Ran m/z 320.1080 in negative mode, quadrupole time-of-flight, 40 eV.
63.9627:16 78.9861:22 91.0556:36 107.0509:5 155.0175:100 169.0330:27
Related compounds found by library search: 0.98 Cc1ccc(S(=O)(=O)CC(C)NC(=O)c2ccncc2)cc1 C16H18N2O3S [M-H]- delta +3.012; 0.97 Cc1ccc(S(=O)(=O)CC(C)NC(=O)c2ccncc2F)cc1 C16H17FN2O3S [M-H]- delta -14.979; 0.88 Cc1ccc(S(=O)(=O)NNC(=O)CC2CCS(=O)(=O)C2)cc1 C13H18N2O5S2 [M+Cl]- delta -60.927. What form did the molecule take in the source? [M-H]-. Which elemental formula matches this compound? C15H19N3O3S. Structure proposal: Cc1ccc(S(=O)(=O)CC(C)NC(=O)c2ccnn2C)cc1.
